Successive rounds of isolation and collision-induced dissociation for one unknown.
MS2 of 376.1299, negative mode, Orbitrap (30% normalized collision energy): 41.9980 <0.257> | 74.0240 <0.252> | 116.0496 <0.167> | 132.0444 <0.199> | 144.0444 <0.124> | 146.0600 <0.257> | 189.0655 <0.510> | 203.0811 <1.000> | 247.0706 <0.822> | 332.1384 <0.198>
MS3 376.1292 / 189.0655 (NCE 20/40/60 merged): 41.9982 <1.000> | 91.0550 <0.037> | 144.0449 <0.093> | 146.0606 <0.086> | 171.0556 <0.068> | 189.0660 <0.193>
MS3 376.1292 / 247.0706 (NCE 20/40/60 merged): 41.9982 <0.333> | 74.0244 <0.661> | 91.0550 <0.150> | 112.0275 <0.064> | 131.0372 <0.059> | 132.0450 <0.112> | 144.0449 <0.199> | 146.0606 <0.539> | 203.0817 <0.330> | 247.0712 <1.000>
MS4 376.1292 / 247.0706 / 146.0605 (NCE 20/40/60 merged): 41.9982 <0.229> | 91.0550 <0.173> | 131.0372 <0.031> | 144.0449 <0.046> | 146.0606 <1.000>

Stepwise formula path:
C21H18N3O4-, minus C11H9NO2 gives C10H9N2O2-
C21H18N3O4-, minus C9H7N gives C12H11N2O4-, minus C3H3NO3 gives C9H8NO-
{"adduct": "[M-H]-", "formula": "C21H19N3O4", "smiles": "O=C(CN1Cc2ccccc2C1=O)NC(Cc1c[nH]c2ccccc12)C(=O)O"}
